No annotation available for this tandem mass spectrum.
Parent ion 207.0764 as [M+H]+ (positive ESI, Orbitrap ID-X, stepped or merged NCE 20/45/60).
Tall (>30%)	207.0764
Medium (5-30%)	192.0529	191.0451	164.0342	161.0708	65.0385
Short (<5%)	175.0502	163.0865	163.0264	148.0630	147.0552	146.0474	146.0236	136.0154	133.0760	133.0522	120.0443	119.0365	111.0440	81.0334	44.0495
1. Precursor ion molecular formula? C10H11N2O3+
2. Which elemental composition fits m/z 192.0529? C9H8N2O3+
3. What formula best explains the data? C10H10N2O3
4. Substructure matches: carboxylic acid; aniline nitrogen; benzene ring
5. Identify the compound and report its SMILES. n1c(N(C)C)oc2ccc(C(=O)O)cc12
